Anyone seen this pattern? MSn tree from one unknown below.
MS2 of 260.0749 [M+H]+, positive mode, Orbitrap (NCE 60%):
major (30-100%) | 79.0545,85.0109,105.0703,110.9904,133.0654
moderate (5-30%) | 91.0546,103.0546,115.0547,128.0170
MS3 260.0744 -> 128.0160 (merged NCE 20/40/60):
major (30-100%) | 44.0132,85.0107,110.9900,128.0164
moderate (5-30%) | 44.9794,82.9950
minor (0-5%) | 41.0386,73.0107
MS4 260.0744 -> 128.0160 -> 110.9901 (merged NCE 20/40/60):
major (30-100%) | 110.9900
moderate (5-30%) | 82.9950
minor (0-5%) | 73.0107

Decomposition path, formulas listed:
C14H14NO2S+ -(C9H8O)-> C5H6NOS+ -(H3N)-> C5H3OS+
What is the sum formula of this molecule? C14H13NO2S. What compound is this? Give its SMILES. O=C(NC1c2ccccc2CC1O)c1ccsc1.
